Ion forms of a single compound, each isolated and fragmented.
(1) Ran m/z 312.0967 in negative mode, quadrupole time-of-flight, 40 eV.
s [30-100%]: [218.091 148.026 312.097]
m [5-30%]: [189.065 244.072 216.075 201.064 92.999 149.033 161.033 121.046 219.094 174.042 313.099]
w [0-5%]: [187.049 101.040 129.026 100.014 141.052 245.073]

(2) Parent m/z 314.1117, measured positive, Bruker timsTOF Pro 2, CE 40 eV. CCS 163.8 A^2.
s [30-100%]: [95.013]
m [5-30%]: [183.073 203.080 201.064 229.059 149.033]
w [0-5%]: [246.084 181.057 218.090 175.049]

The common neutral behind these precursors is 313.1040 from 312.0967 as [M-H]-; 313.1044 from 314.1117 as [M+H]+.
formula: C14H14F3N3O2
fragments: from the [M+H]+ precursor, 229.059 C10H8F3N2O+; 203.080 C9H10F3N2+; 201.064 C9H8F3N2+; 183.073 C9H9F2N2+; 95.013 C5H3O2+
name: 1-(furan-2-carbonyl)-3-[5-(trifluoromethyl)-1H-pyrazol-3-yl]piperidine
smiles: O=C(c1ccco1)N1CCCC(c2cc(C(F)(F)F)[nH]n2)C1
